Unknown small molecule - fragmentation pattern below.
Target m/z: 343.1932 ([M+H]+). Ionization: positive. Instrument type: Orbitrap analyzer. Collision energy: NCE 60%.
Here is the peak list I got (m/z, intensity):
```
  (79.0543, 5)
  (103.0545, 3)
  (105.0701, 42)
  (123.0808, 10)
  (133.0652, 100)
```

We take [M+H]+, so the intact neutral weighs 343.1932 - 1.0073 = 342.1859 Da.
formula_candidates=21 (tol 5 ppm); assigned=C19H23FN4O; error=+1.0 ppm; rdbe=10
Taking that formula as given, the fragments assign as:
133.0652 C9H9O+, loss of C10H15FN4
105.0701 C8H9+, loss of C11H15FN4O
79.0543 C6H7+, loss of C13H17FN4O
Putative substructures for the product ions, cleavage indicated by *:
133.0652 *C(=O)c1ccc(C)cc1C
105.0701 *c1ccc(C)cc1C
This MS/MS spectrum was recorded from C(=O)(NCC1CCN(c2ncc(F)cn2)CC1)c1ccc(C)cc1C, which has the formula C19H23FN4O.
